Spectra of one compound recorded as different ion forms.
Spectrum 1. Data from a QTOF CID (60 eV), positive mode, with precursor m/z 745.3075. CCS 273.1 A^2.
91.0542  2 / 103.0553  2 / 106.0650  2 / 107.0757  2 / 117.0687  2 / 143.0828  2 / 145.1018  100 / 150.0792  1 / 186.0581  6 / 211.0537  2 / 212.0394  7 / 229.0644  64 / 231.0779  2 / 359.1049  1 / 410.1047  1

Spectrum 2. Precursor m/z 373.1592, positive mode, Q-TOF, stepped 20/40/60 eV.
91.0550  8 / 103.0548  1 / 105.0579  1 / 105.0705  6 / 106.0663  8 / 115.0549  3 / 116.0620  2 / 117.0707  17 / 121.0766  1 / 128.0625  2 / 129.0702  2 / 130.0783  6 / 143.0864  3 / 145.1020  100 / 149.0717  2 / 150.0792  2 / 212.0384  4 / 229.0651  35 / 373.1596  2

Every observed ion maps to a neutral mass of 372.1501 from 745.3075 as [2M+H]+, 372.1519 from 373.1592 as [M+H]+.
formula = C20H24N2O3S
fragments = from the [2M+H]+ precursor, 229.0644 C9H13N2O3S+, 186.0581 C8H12NO2S+, 145.1018 C11H13+
name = N-(3,3-dimethyl-2,3-dihydro-1H-inden-1-yl)-3-methanesulfonamido-4-methylbenzamide
smiles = c1cccc2c1C(C)(C)CC2NC(=O)c1ccc(C)c(NS(C)(=O)=O)c1
